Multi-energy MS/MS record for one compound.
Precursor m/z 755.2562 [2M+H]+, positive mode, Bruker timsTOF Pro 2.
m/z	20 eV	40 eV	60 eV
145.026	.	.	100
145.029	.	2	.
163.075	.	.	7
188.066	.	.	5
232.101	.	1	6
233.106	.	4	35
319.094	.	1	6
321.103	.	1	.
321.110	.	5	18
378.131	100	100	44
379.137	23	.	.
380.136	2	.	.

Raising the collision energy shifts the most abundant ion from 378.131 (C20H19F3NO3+) to 145.026 (C7H4F3+).
Q: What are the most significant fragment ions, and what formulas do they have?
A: 378.131 C20H19F3NO3+, 145.026 C7H4F3+
Q: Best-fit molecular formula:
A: C20H18F3NO3
Q: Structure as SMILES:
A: CCc1cc2c(CN(C)Cc3cc(F)c(F)c(F)c3)cc(=O)oc2cc1O
